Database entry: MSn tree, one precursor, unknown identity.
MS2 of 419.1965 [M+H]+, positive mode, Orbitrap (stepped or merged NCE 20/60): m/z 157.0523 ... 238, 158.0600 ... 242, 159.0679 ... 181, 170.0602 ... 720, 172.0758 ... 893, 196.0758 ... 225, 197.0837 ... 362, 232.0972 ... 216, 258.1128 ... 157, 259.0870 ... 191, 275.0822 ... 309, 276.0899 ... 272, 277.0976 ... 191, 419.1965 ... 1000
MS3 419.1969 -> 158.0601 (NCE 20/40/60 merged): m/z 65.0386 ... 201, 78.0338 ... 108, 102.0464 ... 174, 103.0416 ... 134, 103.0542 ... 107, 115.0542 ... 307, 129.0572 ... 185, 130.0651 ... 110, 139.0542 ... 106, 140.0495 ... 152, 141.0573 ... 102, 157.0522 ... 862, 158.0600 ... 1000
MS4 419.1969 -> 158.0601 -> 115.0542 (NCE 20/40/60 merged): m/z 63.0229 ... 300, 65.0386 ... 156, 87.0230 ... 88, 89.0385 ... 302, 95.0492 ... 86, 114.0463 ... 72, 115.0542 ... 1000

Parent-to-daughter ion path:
C25H27N2O4+ -(C15H19NO3)-> C10H8NO+ -(CHNO)-> C9H7+
Which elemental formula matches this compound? C25H26N2O4. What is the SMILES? C(CCCCC(=O)[O-])[n+]1c(C=CC=C2Oc3ccccc3N2CC)oc2ccccc21. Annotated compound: CY2.
